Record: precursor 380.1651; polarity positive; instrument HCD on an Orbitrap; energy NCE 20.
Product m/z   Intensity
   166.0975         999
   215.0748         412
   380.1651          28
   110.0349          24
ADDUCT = [M+H]+
CANDIDATE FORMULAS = C18H23ClFN5O (+0.8 ppm), C15H23F6NO3 (-1.0 ppm), C10H21F4N7O4 (-3.4 ppm), C21H22ClN5 (+3.8 ppm), C13H23ClF5N5 (+4.2 ppm); 41 CHNOPSFCl formulas within 5 ppm
FORMULA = C18H23ClFN5O
SMILES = c1(NC(=O)N2CCN(c3ccc(F)cc3Cl)CC2)cnn(CC(C)C)c1
